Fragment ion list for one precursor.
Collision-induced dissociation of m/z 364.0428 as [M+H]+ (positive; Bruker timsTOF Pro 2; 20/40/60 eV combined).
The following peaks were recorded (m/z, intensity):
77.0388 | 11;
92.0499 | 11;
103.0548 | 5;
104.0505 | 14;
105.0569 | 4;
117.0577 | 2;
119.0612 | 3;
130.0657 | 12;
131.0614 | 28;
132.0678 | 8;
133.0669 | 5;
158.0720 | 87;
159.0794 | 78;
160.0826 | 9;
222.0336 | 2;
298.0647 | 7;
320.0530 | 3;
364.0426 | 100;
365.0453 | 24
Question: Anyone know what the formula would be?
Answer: C15H13N3O4S2
Question: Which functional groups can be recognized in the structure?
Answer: carboxylic acid, aniline nitrogen, sulfonamide, benzene ring, thiophene, pyrazole
Question: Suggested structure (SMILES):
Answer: c1cn(-c2ccccc2)nc1NS(=O)(=O)c1cc(C)c(C(=O)O)s1
Question: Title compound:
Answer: 3-methyl-5-[(1-phenyl-1H-pyrazol-3-yl)sulfamoyl]thiophene-2-carboxylic acid
